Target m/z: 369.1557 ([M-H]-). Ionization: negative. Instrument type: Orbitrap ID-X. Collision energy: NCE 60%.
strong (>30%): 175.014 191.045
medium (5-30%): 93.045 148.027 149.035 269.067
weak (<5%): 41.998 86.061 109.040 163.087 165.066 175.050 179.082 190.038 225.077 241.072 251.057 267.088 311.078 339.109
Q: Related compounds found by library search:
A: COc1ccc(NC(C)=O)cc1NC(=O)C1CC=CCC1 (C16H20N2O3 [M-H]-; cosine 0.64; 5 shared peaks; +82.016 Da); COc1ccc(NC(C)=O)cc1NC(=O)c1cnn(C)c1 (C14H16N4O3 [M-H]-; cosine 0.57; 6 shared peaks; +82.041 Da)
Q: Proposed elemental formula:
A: C19H22N4O4
Q: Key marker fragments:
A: 41.998 = cyanate
Q: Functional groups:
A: amide, methoxy, benzene ring, pyridine
Q: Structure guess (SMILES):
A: c1cc(OC)c(NC(=O)c2ccnc(NC(=O)C(C)C)c2)cc1NC(C)=O
